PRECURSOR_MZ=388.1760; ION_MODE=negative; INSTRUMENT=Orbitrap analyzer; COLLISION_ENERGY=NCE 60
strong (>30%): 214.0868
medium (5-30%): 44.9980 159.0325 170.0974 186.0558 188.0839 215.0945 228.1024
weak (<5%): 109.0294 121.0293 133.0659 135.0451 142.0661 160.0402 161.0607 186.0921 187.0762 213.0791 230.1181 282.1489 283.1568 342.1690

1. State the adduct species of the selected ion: [M+HCOO]-
2. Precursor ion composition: C21H26NO6-
3. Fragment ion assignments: 215.0945 C13H13NO2-, 214.0868 C13H12NO2-, 188.0839 C12H12O2-
4. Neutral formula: C20H25NO4
5. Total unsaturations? 9
6. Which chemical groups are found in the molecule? carboxylic acid, methoxy, nitrile, benzene ring
7. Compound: Cilomilast
8. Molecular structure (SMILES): COc1ccc(C2(C#N)CCC(C(=O)O)CC2)cc1OC1CCCC1
